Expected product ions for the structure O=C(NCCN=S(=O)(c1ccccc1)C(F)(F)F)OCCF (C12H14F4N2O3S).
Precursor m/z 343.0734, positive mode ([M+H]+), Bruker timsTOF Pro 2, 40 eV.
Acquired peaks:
88.0401 100
125.0061 13
134.0618 11
97.0114 4
210.0206 2
